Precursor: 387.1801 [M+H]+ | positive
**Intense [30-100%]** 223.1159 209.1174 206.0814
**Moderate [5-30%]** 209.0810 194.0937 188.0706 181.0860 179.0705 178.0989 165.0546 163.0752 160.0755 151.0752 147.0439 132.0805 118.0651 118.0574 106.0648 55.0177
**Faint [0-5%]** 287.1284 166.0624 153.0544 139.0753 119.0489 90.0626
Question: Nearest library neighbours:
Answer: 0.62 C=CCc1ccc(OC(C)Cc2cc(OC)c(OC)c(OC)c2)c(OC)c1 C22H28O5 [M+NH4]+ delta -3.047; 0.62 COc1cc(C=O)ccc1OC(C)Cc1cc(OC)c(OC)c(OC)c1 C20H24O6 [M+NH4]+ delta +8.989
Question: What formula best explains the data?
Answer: C22H26O6
Question: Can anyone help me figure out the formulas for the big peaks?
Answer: 209.1174 C12H17O3+; 209.0810 C11H13O4+; 179.0705 C10H11O3+
Question: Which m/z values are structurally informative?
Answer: 147.0439 = coumaroyl acylium
Question: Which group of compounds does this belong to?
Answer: Phenylpropanoids and polyketides / Cinnamaldehydes
Question: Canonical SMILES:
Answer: COc1cc(C=CC=O)ccc1OC(C)Cc1cc(OC)c(OC)c(OC)c1
Question: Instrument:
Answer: Orbitrap ID-X
Question: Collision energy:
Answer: NCE 15/20/60 merged
